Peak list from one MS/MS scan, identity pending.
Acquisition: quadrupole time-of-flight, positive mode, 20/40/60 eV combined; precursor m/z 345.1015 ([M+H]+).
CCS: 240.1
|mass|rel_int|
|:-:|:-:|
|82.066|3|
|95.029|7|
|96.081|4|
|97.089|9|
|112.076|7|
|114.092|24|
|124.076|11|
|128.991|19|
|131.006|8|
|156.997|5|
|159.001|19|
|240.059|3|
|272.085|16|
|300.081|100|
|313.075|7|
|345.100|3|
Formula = C15H18ClFN2O4
Smiles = COCC1(C(N)=O)CCCN1C(=O)COc1ccc(Cl)c(F)c1
